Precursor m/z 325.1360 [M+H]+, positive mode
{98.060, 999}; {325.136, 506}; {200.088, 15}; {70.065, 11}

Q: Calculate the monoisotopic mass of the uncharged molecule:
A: 324.1285
Q: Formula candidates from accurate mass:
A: C16H18F2N2O3 (+0.5 ppm), C11H24N4O3S2 (-0.8 ppm), C11H21FN4O4S (+6.1 ppm), C14H18ClFN6 (+6.7 ppm), C13H22F2N2O3S (-9.9 ppm); 50 CHNOPSFCl formulas within 10 ppm
Q: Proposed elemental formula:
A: C16H18F2N2O3
Q: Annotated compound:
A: 5-[2-(3,4-difluorophenyl)morpholine-4-carbonyl]-1-methylpyrrolidin-2-one
Q: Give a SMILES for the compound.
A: Fc1ccc(C2CN(C(=O)C3CCC(=O)N3C)CCO2)cc1F
Q: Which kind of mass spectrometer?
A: Bruker timsTOF Pro 2
Q: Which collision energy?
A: 20 eV
Q: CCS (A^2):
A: 178.4
